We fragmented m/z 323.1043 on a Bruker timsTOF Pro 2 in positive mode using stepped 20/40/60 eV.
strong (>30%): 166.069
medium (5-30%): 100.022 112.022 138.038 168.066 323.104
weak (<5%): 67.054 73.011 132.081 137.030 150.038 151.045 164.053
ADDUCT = [M+H]+
FORMULA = C13H17F3N2O2S
SMILES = Cc1csc(C2(NC(=O)COCC(F)(F)F)CCCC2)n1
